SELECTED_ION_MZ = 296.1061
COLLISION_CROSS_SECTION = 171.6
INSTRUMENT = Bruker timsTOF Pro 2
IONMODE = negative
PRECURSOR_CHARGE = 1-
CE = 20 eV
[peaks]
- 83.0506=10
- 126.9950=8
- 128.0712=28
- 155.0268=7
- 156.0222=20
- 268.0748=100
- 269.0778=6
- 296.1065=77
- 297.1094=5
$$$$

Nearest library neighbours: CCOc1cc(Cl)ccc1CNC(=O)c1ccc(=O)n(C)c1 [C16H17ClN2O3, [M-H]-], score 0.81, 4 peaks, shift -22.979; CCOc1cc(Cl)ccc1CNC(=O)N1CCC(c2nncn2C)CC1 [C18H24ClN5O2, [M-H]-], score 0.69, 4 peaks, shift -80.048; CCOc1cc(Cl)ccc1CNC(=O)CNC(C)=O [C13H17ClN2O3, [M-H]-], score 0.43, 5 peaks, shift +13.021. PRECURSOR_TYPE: [M-H]-. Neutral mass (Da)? 297.1132. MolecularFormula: C15H20ClNO3. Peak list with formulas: 268.0748 C13H15ClNO3-, 156.0222 C7H7ClNO-, 155.0268 C8H8ClO-, 128.0712 C6H10NO2-, 126.9950 C6H4ClO-, 83.0506 C5H7O-. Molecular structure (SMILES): CCOc1cc(Cl)ccc1CNC(=O)C1(O)CCCC1. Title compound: N-[(4-chloro-2-ethoxyphenyl)methyl]-1-hydroxycyclopentane-1-carboxamide.
